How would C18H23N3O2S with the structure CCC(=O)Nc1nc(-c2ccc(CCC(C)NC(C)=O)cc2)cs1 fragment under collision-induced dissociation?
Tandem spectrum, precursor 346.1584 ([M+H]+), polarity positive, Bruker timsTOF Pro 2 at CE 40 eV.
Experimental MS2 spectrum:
big peaks [over 30%] at m/z 189.0488 [C10H9N2S+]; 231.0957 [C13H15N2S+].
mid-size peaks [5 to 30%] at m/z 191.0462; 245.0744 [C13H13N2OS+]; 248.1228 [C13H18N3S+]; 290.1326 [C15H20N3OS+].
small peaks [up to 5%] at m/z 147.0268; 177.0489 [C9H9N2S+]; 192.0449.
CCS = 179.9
